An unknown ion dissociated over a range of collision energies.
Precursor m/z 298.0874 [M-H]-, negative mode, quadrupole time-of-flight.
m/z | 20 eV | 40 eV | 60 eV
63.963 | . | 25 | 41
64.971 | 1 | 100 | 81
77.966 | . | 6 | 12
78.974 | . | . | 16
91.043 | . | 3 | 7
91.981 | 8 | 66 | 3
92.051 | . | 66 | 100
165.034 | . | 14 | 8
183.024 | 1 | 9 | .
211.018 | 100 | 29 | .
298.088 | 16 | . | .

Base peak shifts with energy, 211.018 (C8H7N2O3S-) first, then 92.051 (C6H6N-) at the top of the ramp.
{"fragments": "211.018 C8H7N2O3S-; 165.034 C4H9N2O3S-; 92.051 C6H6N-; 91.981 CH2NO2S-; 78.974 HNO2S-; 77.966 NO2S-; 64.971 HO2S-; 63.963 O2S-", "formula": "C12H17N3O4S", "smiles": "O=C(CNS(=O)(=O)N1CCOCC1)Nc1ccccc1"}
